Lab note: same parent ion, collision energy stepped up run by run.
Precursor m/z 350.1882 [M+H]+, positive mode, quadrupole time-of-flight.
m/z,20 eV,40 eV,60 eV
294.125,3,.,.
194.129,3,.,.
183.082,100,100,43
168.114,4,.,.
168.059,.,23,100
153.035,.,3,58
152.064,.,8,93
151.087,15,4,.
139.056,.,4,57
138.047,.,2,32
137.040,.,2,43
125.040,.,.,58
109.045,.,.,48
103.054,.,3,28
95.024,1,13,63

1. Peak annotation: 183.082 C10H12FO2+; 153.035 C8H6FO2+; 151.087 C8H11N2O+; 139.056 C8H8FO+; 137.040 C8H6FO+; 125.040 C7H6FO+; 109.045 C7H6F+; 95.024 C4H3N2O+
2. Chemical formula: C18H24FN3O3
3. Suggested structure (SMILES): COc1cc(F)c(C(C)NC(=O)c2cnn(C(C)(C)C)c2)cc1OC
